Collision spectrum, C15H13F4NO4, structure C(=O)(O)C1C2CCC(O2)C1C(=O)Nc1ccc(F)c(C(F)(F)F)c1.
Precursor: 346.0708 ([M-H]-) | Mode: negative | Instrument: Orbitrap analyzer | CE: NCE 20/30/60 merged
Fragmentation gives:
178.0272;100%|167.0337;43%|111.0079;39% "C5H3O3-"|302.0791;11% "C14H12F4NO2-"|346.0686;5% "C15H12F4NO4-"|123.0442;4% "C7H7O2-"|272.0323;3% "C15H5F3NO-"|41.0027;2% "C2HO-"|43.0184;2% "C2H3O-"
